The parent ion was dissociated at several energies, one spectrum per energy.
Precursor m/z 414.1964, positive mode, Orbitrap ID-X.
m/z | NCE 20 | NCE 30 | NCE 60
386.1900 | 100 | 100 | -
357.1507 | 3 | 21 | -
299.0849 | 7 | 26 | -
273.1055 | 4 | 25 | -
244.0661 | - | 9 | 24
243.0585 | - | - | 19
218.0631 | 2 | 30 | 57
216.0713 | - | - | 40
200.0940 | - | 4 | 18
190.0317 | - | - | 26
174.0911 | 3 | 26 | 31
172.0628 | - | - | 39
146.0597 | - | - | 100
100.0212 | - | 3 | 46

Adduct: [M+H]+. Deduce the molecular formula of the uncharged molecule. C21H27N5O2S. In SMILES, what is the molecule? CCOc1ccc(-n2nnc(-c3nc(C)c(C(=O)NCCC(C)C)s3)c2C)cc1.
